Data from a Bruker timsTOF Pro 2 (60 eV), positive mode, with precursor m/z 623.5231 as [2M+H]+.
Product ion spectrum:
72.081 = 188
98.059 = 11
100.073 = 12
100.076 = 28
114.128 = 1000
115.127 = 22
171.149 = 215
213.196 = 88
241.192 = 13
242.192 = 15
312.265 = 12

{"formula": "C17H33N3O2", "groups": "amide; secondary amine; pyrrolidine", "smiles": "CNC(CC(C)(C)C)C(=O)NC(C(=O)N1CCCC1)C(C)C"}
